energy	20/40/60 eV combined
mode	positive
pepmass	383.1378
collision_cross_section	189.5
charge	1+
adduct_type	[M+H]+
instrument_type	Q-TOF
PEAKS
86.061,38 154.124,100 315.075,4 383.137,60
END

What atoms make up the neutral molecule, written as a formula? C18H23ClN2O5. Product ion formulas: 315.075 C13H16ClN2O5+, 154.124 C9H16NO+, 86.061 C4H8NO+. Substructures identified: carboxylic acid, amide, tertiary amine, benzene ring, morpholine, aryl chloride. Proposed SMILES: O=C(O)COc1ccc(NC(=O)C2COCCN2C2CCCC2)cc1Cl.
